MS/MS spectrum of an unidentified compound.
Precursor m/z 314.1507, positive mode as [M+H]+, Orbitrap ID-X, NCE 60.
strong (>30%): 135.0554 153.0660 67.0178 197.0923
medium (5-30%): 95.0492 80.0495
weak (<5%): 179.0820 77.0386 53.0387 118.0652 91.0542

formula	C17H19N3O3
groups	amide, benzene ring, pyrazole
smiles	CC1Cc2c(C(=O)N3Cc4ccccc4CO3)n[nH]c2C(C)O1
